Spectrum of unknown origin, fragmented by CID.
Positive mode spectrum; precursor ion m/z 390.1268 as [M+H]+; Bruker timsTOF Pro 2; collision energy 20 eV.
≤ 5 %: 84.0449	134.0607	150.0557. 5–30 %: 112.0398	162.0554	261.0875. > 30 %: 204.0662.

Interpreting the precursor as [M+H]+ gives M = 390.1268 - 1.0073, i.e. 389.1195 Da.
Mass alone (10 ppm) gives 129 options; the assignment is C19H17F2N3O4, error +2.1 ppm, RDBE 12.
Sub-formulas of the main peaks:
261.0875 C13H13N2O4+, loss of C6H5F2N
162.0554 C9H8NO2+, loss of C10H10F2N2O2
112.0398 C5H6NO2+, loss of C14H12F2N2O2
Observed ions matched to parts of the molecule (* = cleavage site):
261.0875 *C(=O)CNC(=O)CCN1C(=O)COc2ccccc21
162.0554 *CN1C(=O)COc2ccccc21
112.0398 *CCC(=O)NCC(*)=O
Formula C19H17F2N3O4 - structure O=C(CCN1C(=O)COc2ccccc21)NCC(=O)Nc1ccc(F)c(F)c1.
